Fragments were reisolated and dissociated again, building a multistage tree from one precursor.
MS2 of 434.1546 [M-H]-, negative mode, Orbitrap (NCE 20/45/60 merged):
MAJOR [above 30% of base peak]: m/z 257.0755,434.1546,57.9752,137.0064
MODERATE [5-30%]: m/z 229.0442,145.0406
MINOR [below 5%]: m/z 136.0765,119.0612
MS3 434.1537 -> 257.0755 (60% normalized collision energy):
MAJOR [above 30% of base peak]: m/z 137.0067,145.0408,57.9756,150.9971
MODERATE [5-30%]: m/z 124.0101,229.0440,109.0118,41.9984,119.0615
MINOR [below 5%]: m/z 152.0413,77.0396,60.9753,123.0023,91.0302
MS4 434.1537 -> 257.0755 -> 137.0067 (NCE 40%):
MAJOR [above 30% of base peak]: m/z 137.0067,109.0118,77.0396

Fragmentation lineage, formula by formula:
C24H24N3O3S- -(C10H11NO2)-> C14H13N2OS-
- Which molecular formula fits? C24H25N3O3S
- Top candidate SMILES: COc1ccccc1CCNC(=O)C1CCCc2sc(NC(=O)c3ccccc3)nc21
